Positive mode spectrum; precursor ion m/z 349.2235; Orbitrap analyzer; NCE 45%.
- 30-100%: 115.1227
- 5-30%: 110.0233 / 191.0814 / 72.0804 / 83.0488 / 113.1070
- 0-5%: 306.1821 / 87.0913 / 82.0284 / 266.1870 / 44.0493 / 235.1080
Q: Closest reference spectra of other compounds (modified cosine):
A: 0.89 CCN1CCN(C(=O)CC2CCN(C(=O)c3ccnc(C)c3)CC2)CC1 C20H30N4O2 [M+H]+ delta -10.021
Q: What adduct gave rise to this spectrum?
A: [M+H]+
Q: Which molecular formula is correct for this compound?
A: C18H28N4O3
Q: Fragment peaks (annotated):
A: 306.1821 C16H24N3O3+, 191.0814 C10H11N2O2+, 115.1227 C6H15N2+, 113.1070 C6H13N2+, 110.0233 C5H4NO2+, 83.0488 C5H7O+, 72.0804 C4H10N+
Q: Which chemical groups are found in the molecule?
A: amide; tertiary amine; piperidine; piperazine
Q: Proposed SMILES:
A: CCN1CCN(C(=O)CC2CCN(C(=O)c3ocnc3C)CC2)CC1
